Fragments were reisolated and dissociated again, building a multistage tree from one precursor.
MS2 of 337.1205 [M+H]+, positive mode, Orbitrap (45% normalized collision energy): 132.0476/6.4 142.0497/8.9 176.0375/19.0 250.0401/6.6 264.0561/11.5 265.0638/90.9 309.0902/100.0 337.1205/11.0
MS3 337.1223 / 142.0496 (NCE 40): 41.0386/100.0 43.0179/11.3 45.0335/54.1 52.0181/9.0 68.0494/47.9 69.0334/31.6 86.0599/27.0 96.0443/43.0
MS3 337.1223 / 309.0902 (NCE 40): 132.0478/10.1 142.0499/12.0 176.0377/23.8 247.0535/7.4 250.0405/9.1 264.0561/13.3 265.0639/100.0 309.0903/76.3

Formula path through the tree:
C16H21N2O4S+, minus C2H4 gives C14H17N2O4S+
Formula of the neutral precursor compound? C16H20N2O4S
Canonical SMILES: CCOC(=O)c1sc(=Nc2ccc(OC)cc2)n(CCO)c1C
What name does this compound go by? ethyl 3-(2-hydroxyethyl)-2-[(4-methoxyphenyl)imino]-4-methyl-2,3-dihydro-1,3-thiazole-5-carboxylate
